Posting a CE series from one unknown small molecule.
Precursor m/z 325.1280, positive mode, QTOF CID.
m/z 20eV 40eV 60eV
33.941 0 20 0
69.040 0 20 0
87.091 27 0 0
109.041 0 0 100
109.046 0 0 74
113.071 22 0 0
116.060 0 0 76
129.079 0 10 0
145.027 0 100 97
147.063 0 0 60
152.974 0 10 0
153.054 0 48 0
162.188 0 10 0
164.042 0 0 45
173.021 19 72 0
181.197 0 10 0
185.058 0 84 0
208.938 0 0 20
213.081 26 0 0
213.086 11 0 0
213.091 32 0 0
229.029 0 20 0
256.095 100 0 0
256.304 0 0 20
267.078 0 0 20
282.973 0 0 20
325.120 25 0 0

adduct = [M+H]+
fragments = 256.095 C13H13F3NO+, 173.021 C8H4F3O+, 145.027 C7H4F3+
formula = C15H15F3N4O
smiles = O=C(c1ccc(C(F)F)c(F)c1)N1CCC(n2ccnn2)CC1
